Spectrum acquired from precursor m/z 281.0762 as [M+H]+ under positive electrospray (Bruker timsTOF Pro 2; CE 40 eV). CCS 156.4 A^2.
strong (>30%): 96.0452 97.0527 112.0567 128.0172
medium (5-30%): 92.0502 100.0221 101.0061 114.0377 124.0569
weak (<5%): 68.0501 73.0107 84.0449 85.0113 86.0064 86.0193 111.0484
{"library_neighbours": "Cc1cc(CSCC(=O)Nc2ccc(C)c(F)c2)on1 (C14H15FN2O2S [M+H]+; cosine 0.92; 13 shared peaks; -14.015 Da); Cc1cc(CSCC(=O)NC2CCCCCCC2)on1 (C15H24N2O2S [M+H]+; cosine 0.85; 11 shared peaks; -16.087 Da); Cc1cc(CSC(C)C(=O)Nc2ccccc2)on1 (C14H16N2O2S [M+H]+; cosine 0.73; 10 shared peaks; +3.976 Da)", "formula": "C13H13FN2O2S", "fragments": "124.0569 C7H7FN+, 114.0377 C5H8NS+, 112.0567 C6H7FN+, 97.0527 C5H7NO+, 86.0064 C3H4NS+, 84.0449 C4H6NO+, 73.0107 C3H5S+, 68.0501 C4H6N+", "smiles": "Cc1cc(CSCC(=O)Nc2ccccc2F)on1", "name": "N-(2-fluorophenyl)-2-{[(3-methyl-1,2-oxazol-5-yl)methyl]sulfanyl}acetamide"}
